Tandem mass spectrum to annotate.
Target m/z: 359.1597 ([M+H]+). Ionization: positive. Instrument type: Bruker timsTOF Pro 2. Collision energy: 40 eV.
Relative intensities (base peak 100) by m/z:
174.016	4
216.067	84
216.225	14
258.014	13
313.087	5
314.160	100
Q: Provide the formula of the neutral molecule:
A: C19H22N2O5
Q: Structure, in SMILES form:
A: O=C(O)C1CCC(NC(=O)c2ccc(CC3CC(=O)NC3=O)cc2)CC1
